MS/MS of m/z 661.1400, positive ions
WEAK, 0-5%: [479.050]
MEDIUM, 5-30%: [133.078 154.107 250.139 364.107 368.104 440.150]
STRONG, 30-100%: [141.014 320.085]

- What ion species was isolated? [2M+Na]+
- Determine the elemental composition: C15H11F2N3O3
- Which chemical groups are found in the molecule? ester; benzene ring; pyridine; aryl fluoride
- Structure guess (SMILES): O=C(OCCn1nc2ccccn2c1=O)c1ccc(F)c(F)c1
- Which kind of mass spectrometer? Bruker timsTOF Pro 2
- Which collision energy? 60 eV
- Collision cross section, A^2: 239.5
